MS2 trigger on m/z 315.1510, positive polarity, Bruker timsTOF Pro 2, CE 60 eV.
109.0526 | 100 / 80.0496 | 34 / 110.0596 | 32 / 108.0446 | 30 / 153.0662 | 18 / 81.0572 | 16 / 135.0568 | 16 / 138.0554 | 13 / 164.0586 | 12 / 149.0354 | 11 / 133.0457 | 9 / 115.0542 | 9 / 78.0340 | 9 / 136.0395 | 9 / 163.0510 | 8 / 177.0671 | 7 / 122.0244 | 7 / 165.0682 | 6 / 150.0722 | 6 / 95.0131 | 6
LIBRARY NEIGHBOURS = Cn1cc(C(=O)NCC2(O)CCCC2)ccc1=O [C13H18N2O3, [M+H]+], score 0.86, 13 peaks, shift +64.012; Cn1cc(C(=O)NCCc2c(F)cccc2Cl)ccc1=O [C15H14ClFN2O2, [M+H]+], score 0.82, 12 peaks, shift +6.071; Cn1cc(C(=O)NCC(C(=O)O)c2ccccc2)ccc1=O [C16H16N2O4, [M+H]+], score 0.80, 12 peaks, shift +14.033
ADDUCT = [M+H]+
FORMULA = C18H19FN2O2
FRAGMENTS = 153.0662 C7H9N2O2+; 109.0526 C6H7NO+; 108.0446 C6H6NO+; 81.0572 C5H7N+; 80.0496 C5H6N+
SMILES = Cn1cc(C(=O)NCC2(c3ccc(F)cc3)CCC2)ccc1=O
